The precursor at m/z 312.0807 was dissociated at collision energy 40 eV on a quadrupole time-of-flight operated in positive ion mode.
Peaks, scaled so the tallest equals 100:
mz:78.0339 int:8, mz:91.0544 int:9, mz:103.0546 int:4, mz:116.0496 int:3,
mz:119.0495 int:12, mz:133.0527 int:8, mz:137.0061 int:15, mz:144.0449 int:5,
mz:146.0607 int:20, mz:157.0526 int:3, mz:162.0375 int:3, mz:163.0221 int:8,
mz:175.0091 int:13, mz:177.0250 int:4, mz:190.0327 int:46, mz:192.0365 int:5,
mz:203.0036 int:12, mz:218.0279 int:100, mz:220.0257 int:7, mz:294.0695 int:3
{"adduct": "[M+H]+", "formula": "C16H13N3O2S", "smiles": "COc1ccccc1-c1nc(C(=O)Nc2ccccn2)cs1"}
